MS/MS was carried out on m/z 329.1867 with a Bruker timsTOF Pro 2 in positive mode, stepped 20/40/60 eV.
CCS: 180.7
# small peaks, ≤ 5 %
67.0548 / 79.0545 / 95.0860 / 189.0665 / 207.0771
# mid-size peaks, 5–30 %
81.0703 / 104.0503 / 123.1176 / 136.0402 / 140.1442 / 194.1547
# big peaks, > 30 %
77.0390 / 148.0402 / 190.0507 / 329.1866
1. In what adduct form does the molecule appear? [M+H]+
2. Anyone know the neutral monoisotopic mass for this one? 328.1787
3. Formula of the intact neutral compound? C19H24N2O3
4. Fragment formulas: 190.0507 C10H8NO3+, 148.0402 C8H6NO2+, 136.0402 C7H6NO2+, 81.0703 C6H9+, 77.0390 C6H5+
5. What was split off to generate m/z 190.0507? C9H17N
6. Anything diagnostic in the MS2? 77.0390 = phenyl
7. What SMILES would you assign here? O=C(CCn1c(=O)oc2ccccc21)N1CCCC1C1CCCC1
